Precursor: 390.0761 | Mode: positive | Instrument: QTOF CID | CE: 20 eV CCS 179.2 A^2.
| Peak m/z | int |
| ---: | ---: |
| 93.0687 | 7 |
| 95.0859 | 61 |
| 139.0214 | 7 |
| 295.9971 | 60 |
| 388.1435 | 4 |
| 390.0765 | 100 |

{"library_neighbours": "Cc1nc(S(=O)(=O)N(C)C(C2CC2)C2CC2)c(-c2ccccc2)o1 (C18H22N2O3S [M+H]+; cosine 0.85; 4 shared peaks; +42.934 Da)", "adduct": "[M+Na]+", "candidate_formulas": "C11H23ClFNO7S (+0.3 ppm), C15H17F4NO3S (+1.0 ppm), C10H15ClF5N5O2 (+9.4 ppm); 125 CHNOPSFCl formulas within 10 ppm", "formula": "C15H17F4NO3S", "rdbe": "6", "name": "N-(dicyclopropylmethyl)-2-fluoro-N-methyl-6-(trifluoromethoxy)benzene-1-sulfonamide", "smiles": "c1ccc(F)c(S(=O)(=O)N(C)C(C2CC2)C2CC2)c1OC(F)(F)F"}
